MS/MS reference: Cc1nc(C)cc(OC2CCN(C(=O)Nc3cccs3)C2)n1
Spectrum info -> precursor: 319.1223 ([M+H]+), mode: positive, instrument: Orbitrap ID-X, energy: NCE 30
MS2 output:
70.065 (54) "C4H8N+", 96.044 (10) "C5H6NO+", 125.071 (100) "C6H9N2O+", 162.974 (5), 180.984 (5), 195.059 (19) "C9H11N2OS+"
